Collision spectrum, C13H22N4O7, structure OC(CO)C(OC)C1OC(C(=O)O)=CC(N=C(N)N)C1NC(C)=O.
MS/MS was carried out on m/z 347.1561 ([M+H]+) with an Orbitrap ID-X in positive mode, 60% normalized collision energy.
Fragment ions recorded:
m/e	60.0555	121.0283	43.0290	95.0490	67.0541	139.0390	59.0490	55.0177	151.0391	120.0443	79.0540	108.0442
relative abundance	1.00	0.41	0.13	0.10	0.07	0.06	0.06	0.06	0.06	0.05	0.05	0.05
ann	CH6N3+	C7H5O2+	CH3N2+	C6H7O+	C5H7+	C7H7O3+	C3H7O+	C3H3O+	C8H7O3+	C7H6NO+	-	C6H6NO+
